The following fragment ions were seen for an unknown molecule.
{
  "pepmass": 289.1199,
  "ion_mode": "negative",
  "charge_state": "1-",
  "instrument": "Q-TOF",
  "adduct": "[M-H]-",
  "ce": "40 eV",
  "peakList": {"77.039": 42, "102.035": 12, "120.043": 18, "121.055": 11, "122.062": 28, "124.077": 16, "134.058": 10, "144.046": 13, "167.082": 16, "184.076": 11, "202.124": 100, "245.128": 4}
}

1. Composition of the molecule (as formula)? C15H18N2O4
2. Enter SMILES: NC(=O)CC1CCCCN1C(=O)c1ccc(C(=O)O)cc1
